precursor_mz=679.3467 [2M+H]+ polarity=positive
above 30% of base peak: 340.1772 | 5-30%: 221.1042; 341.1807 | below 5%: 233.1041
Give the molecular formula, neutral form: C18H21N5O2. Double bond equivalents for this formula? 11. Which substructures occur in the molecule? amide; lactam; benzene ring. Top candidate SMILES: n1ncn(C2CC2)c1NC(=O)C1CCC(=O)N(Cc2ccccc2)C1. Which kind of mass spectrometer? Bruker timsTOF Pro 2. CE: 40 eV. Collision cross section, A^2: 245.0.
